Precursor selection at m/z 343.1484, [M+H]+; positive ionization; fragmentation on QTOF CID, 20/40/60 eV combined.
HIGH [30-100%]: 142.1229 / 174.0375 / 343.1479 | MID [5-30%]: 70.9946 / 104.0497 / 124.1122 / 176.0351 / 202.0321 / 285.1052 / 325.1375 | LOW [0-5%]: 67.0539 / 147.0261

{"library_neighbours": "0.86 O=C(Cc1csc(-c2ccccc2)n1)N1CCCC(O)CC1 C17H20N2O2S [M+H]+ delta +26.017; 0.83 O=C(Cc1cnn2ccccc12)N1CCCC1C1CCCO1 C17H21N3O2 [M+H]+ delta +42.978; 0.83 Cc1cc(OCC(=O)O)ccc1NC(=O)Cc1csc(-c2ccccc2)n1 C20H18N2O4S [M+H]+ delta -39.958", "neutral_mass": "342.1402", "formula": "C19H22N2O2S", "rdbe": "10", "smiles": "O=C(Cc1csc(-c2ccccc2)n1)N(CC1CC(O)C1)C1CC1"}
